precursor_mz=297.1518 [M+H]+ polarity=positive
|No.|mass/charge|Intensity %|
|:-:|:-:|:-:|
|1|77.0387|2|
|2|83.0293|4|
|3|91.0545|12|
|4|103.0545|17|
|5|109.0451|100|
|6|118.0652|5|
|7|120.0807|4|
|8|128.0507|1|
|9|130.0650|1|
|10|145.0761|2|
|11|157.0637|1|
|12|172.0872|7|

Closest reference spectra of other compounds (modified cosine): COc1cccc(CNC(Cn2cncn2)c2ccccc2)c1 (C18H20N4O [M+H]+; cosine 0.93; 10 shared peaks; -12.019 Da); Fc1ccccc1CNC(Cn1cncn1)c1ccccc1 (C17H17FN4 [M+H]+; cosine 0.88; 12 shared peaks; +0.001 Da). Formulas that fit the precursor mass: C9H24N6OS2 (-2.6 ppm), C17H17FN4 (+2.7 ppm), C13H26Cl2N2O (+7.8 ppm), C14H21FN4S (-8.7 ppm), C15H27Cl2F (-9.7 ppm); 25 CHNOPSFCl formulas within 10 ppm. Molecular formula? C17H17FN4. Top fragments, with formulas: 172.0872 C10H10N3+, 120.0807 C8H10N+, 118.0652 C8H8N+, 109.0451 C7H6F+, 103.0545 C8H7+, 91.0545 C7H7+. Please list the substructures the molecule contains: secondary amine, benzene ring, aryl fluoride. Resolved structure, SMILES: Fc1ccc(CNC(Cn2cncn2)c2ccccc2)cc1. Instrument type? Bruker timsTOF Pro 2. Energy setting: 40 eV. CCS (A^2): 169.7.
